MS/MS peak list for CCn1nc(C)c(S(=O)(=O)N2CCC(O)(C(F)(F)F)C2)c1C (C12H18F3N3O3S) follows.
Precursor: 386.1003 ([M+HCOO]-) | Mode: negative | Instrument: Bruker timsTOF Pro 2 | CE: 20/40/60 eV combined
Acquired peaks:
> 123.0920 34 <C7H11N2->,
> 187.0540 51,
> 270.0918 100 <C11H16N3O3S->,
> 340.0940 16 <C12H17F3N3O3S->,
> 386.1003 4
Collision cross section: 183.3
